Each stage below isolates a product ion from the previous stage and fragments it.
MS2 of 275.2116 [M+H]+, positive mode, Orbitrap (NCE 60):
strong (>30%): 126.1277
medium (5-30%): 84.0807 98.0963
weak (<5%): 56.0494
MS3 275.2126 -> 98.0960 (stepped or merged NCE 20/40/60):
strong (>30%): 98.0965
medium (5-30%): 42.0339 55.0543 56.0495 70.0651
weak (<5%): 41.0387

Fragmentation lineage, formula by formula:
C17H27N2O+ -(C11H15NO)-> C6H12N+
Neutral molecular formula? C17H26N2O. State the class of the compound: Amino acids, peptides, and analogues. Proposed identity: Ropivacaine. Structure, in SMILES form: CCCN1CCCCC1C(=O)Nc1c(C)cccc1C.
